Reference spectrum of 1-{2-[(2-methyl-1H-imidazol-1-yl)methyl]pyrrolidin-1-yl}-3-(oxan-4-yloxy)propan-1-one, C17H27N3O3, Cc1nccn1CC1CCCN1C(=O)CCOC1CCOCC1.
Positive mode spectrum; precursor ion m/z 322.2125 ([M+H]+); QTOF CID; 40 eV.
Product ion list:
high (>30%): 138.0921 [C8H12NO+]; 240.1602 [C13H22NO3+]. mid (5-30%): 84.0809 [C5H10N+]. low (<5%): 210.1496 [C12H20NO2+].
Collision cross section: 166.4
